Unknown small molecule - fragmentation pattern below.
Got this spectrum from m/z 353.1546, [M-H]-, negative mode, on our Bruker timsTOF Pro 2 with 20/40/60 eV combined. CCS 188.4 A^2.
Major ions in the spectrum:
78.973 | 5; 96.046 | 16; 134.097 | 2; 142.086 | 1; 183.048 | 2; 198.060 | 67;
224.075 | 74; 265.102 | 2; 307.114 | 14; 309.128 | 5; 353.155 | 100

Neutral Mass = 354.1613
Precursor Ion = C17H25N2O4S-
Fragments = 309.128 C15H21N2O3S-; 307.114 C15H19N2O3S-; 224.075 C11H14NO2S-; 198.060 C9H12NO2S-; 96.046 C5H6NO-; 78.973 HNO2S-
Neutral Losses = C2H6O (ethanol) to 307.114
Formula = C17H26N2O4S
Rdbe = 6
Groups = amide, sulfonamide, benzene ring
Smiles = N(CCC(=O)NC1CC1OCC)S(=O)(=O)c1c(C)cc(C)cc1C
